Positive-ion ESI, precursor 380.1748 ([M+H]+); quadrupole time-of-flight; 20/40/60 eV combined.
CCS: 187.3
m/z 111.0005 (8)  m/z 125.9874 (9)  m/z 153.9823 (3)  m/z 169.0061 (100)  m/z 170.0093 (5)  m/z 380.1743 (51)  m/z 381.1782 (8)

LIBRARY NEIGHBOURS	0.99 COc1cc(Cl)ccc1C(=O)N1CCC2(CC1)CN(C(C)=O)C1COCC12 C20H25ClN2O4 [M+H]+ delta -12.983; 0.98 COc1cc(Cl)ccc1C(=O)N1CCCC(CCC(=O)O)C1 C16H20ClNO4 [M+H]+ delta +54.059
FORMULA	C19H26ClN3O3
PRECURSOR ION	C19H27ClN3O3+
FRAGMENTS	169.0061 C8H6ClO2+, 111.0005 C6H4Cl+
GROUPS	amide; methoxy; tertiary amine; benzene ring; piperidine; piperazine; aryl chloride
SMILES	COc1cc(Cl)ccc1C(=O)N1CCC(C(=O)N2CCN(C)CC2)CC1
